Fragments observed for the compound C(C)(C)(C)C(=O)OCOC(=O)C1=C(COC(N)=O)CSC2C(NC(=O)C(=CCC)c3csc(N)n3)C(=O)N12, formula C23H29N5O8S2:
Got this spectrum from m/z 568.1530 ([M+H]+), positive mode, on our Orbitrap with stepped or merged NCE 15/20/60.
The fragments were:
Big peaks, > 30 %: 57.0699 [C4H9+] 94.0652 [C6H8N+] 136.0218 [C7H6NS+] 153.0483 [C7H9N2S+] 180.0229 [C7H6N3OS+] 208.0542 [C9H10N3OS+] 507.1360 [C22H27N4O6S2+]
Mid-size peaks, 5–30 %: 111.0264 181.0432 [C8H9N2OS+] 190.0436 [C9H8N3S+] 347.0635 479.1417 [C21H27N4O5S2+]
